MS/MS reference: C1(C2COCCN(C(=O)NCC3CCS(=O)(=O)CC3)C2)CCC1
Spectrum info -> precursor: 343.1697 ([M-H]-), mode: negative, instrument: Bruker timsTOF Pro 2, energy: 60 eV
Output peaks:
peak_mz;relative abundance [%];Ion
63.9637;4;O2S-
69.0364;8;C4H5O-
96.0815;100;C6H10N-
97.0680;6;
131.0169;2;C5H7O2S-
